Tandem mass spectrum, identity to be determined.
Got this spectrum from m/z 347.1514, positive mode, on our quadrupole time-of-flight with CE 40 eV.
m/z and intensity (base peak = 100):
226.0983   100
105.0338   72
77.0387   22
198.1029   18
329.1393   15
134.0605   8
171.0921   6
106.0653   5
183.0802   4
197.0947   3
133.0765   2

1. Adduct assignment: [M+H]+
2. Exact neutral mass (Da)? 346.1430
3. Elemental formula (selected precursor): C20H19N4O2+
4. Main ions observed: 329.1393 C20H17N4O+, 226.0983 C13H12N3O+, 198.1029 C12H12N3+, 171.0921 C11H11N2+, 134.0605 C8H8NO+, 106.0653 C7H8N+, 105.0338 C7H5O+, 77.0387 C6H5+
5. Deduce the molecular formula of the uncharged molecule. C20H18N4O2
6. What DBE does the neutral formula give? 14
7. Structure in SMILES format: c1ccc(C(=O)Nc2ccc(NC(=O)c3ccc(C)nc3C)cn2)cc1
